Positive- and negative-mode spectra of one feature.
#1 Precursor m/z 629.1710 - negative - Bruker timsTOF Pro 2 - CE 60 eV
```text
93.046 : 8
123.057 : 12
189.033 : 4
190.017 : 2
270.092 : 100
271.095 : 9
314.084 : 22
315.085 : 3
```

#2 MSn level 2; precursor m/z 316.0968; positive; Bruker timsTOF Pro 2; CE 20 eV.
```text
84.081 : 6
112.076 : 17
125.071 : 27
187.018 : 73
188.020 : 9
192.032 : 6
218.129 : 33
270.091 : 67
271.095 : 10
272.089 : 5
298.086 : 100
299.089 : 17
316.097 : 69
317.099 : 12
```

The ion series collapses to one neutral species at 315.0891 from 629.1710 as [2M-H]-; 315.0895 from 316.0968 as [M+H]+.
Formula: C12H17N3O5S
Fragments: from the [2M-H]- precursor, 270.092 C11H16N3O3S-; 189.033 C6H9N2O3S-; 123.057 C6H7N2O-; 93.046 C5H5N2-
Name: 1-{5H,6H,7H-pyrazolo[3,2-b][1,3]oxazine-3-sulfonyl}piperidine-3-carboxylic acid
Smiles: O=C(O)C1CCCN(S(=O)(=O)c2cnn3c2OCCC3)C1
